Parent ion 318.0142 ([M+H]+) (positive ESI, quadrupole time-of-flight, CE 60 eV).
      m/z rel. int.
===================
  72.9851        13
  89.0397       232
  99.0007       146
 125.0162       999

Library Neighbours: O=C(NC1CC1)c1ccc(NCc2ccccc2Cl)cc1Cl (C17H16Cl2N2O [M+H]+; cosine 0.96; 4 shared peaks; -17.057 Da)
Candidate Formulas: C7H13FN3O4PS2 (0.0 ppm), C11H12ClN3O2S2 (+3.1 ppm), C10H12N3O3PS2 (+3.6 ppm), C10H8ClN3O7 (+5.8 ppm), C12H13ClNO3PS (+8.5 ppm); 78 CHNOPSFCl formulas within 10 ppm
Formula: C11H12ClN3O2S2
Fragments: 125.0162 C5H5N2S+; 89.0397 C7H5+
Name: 2-{[(2-chlorophenyl)methyl]amino}-4-methyl-1,3-thiazole-5-sulfonamide
Smiles: Cc1nc(NCc2ccccc2Cl)sc1S(N)(=O)=O
